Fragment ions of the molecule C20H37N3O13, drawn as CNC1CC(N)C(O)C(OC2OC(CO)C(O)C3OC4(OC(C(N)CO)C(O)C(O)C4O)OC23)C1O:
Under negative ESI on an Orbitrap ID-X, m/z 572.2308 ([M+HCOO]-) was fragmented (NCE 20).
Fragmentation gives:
143.0352 2
175.1084 3
188.0563 5
206.0668 57
319.1497 6
368.1188 3
526.2238 100
